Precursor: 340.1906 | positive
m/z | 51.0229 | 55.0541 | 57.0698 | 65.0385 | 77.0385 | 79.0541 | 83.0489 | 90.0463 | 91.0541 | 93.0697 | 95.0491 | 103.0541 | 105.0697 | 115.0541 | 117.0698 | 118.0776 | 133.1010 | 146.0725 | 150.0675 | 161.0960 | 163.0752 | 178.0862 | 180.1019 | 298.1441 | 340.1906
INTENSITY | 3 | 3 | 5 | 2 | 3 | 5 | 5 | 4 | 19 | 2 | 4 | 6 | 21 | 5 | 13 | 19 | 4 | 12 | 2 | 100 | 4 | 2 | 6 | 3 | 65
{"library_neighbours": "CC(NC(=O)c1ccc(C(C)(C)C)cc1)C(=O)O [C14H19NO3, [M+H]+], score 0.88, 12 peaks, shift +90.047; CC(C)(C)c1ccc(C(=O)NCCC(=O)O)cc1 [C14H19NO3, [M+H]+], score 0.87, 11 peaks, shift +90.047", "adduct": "[M+H]+", "neutral_mass": "339.1834", "formula": "C21H25NO3", "diagnostic_ions": "91.0541 = benzyl/tropylium, 57.0698 = butyl cation", "smiles": "CCCc1cc2c(cc1NC(=O)c1ccc(C(C)(C)C)cc1)OCO2", "instrument": "Orbitrap ID-X, MSn scans merged into one pseudo-MS2", "collision_energy": "NCE 20/40/45/60 merged"}
